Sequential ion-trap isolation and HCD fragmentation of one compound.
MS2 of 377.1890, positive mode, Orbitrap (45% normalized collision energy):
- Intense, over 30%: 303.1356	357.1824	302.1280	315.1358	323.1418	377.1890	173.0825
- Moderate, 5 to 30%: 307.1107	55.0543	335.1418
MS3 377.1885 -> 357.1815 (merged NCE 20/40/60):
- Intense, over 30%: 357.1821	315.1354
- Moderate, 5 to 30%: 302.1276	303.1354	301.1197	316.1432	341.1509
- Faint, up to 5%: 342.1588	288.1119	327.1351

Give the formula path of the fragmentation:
C21H22FN6+ -(FH)-> C21H21N6+
Question: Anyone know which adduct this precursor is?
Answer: [M+H]+
Question: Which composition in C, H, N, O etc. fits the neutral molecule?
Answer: C21H21FN6
Question: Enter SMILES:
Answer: n1(CC2CC2)cnc2c(C)c(F)c(Nc3ccc(-c4cn(C)cn4)cn3)cc21
